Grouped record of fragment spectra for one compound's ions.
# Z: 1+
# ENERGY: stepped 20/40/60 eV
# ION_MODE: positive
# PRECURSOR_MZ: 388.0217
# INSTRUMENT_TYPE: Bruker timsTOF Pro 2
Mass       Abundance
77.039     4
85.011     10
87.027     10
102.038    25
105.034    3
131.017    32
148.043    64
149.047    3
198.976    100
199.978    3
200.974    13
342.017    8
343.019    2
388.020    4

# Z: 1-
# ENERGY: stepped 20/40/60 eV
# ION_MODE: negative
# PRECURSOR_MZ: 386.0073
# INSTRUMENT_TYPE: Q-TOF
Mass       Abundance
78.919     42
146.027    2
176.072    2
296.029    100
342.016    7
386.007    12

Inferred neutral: 387.0144 from 388.0217 as [M+H]+, 387.0146 from 386.0073 as [M-H]-
1. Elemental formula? C15H18BrNO4S
2. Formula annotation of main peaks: from the [M+H]+ precursor, 198.976 C8H8BrO+; 148.043 C5H10NO2S+; 131.017 C5H7O2S+; 102.038 C4H8NS+; 87.027 C4H7S+
3. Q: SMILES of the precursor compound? COc1ccc(CCC(=O)NC2(C(=O)O)CCSC2)cc1Br
